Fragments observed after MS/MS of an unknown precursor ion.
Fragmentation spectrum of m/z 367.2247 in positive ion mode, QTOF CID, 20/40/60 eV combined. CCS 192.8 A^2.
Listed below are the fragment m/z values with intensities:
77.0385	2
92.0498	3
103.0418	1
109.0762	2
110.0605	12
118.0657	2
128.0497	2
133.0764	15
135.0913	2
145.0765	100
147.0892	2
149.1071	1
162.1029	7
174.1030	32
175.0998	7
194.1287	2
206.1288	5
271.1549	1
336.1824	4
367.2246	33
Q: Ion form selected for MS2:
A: [M+H]+
Q: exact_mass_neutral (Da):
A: 366.2168
Q: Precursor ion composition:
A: C20H27N6O+
Q: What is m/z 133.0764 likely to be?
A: C8H9N2+
Q: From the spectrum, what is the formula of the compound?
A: C20H26N6O
Q: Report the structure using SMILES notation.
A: Cc1c(C2C(CNCc3nc4ccccc4n3C)CC(=O)N2C)cnn1C
